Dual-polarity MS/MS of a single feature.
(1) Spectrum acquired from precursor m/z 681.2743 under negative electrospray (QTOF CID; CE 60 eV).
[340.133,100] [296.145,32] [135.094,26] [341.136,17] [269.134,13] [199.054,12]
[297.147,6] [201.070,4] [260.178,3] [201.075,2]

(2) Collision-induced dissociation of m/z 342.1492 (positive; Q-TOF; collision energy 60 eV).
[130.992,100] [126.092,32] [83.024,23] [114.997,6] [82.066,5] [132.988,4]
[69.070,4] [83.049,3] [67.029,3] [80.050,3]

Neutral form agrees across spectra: 341.1408 from 681.2743 as [2M-H]-; 341.1419 from 342.1492 as [M+H]+.
Q: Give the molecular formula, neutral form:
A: C15H23N3O4S
Q: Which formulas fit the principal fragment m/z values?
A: from the [M+H]+ precursor, 130.992 C3H3N2O2S+, 126.092 C7H12NO+, 114.997 C3H3N2OS+, 82.066 C5H8N+, 69.070 C5H9+
Q: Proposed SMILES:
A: C1CCCC1n1cc(S(=O)(=O)N2CCCC(CC(=O)O)C2)cn1
